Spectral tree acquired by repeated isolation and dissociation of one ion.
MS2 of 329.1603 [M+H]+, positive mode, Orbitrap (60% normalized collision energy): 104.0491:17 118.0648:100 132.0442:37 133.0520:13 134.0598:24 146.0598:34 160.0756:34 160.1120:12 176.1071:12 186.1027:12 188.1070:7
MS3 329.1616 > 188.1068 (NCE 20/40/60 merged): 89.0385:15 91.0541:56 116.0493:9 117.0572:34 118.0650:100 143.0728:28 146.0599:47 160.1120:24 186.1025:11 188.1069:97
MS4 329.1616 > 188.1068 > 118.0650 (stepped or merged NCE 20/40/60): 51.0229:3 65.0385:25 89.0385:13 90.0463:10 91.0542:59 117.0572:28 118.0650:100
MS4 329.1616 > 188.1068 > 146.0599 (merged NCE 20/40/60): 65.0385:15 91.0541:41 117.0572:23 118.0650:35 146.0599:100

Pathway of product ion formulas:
C17H21N4O3+ -(C5H7N3O2)-> C12H14NO+ -(C4H6O)-> C8H8N+
C17H21N4O3+ -(C5H7N3O2)-> C12H14NO+ -(C3H6)-> C9H8NO+
Question: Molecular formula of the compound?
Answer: C17H20N4O3
Question: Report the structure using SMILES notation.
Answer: Cc1noc(CNC(=O)COc2cccc3c2ccn3C(C)C)n1
